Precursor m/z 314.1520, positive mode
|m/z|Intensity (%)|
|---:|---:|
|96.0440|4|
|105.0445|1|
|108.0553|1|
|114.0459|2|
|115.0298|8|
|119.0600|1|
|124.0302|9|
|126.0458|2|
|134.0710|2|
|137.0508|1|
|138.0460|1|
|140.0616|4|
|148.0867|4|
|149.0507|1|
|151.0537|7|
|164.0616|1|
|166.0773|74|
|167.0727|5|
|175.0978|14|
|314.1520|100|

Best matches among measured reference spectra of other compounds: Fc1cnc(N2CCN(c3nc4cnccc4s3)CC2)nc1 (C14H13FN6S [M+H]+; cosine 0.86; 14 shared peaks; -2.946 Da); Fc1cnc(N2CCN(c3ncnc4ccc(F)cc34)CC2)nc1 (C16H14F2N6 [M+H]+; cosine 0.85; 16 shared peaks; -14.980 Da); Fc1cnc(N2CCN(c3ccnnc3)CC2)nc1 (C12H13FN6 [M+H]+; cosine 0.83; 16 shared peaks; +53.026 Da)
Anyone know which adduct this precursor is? [M+H]+
Neutral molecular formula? C15H16FN7
Structure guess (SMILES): c1nc(N2CCN(c3cc(C)nc4ccnn34)CC2)ncc1F
Instrument: Orbitrap ID-X
Which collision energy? stepped or merged NCE 20/45/60
